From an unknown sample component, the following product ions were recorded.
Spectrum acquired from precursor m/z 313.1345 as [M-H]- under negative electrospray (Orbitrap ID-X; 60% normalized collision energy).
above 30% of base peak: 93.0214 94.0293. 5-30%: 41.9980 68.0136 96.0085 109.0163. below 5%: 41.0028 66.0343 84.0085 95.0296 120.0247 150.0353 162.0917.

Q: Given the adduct [M-H]-, what is the neutral mass? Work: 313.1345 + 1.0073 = 314.1418 Da.
For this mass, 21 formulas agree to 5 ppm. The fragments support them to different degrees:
C11H16F2N8O +0.8 ppm, 86%
C13H22N4O3S +1.6 ppm, 98%
C8H17F3N8O2 -2.8 ppm, 98%
C18H19FN2O2 -4.1 ppm, 100%
C9H21F2N6O2P -4.4 ppm, 98%
Discriminating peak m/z 95.0296: C18H19FN2O2 explains as C6H4F-; C13H22N4O3S has no candidate.
Fragment-based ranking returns C18H19FN2O2; error = -4.1 ppm, RDBE = 10.
So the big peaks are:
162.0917 C10H12NO-, loss of C8H6FNO
95.0296 C6H4F-, loss of C12H14N2O2
94.0293 C5H4NO-, loss of C13H14FNO
93.0214 C5H3NO-, loss of C13H15FNO
41.9980 CNO-, loss of C17H18FNO; cyanate
Answer: 2-(cyclopentyloxy)-N-(4-fluorobenzyl)isonicotinamide; C18H19FN2O2; O=C(NCc1ccc(F)cc1)c1ccnc(OC2CCCC2)c1
